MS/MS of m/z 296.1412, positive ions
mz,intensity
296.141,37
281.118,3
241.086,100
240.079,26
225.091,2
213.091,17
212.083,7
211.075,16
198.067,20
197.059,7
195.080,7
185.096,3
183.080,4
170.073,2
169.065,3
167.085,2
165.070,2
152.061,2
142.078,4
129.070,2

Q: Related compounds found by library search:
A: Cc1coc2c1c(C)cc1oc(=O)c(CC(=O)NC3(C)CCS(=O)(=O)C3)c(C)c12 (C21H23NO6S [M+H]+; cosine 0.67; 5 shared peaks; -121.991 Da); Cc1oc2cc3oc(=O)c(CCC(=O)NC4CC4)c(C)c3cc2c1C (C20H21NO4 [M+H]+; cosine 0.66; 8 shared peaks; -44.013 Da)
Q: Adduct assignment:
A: [M]+
Q: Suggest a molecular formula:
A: C19H20O3
Q: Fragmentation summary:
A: 241.086 C15H13O3+, 240.079 C15H12O3+, 198.067 C13H10O2+
Q: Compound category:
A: Benzofurans / Dibenzofurans
Q: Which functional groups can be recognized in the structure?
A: phenol, benzene ring, furan, prenyl
Q: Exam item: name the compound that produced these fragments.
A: 3,9-dimethyl-8-(3-methylbut-2-enyl)dibenzouran-1,7-diol
Q: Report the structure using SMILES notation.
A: CC(C)=CCc1c(O)cc2oc3cc(C)cc(O)c3c2c1C
Q: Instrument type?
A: Orbitrap ID-X
Q: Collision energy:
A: merged NCE 20/30/60
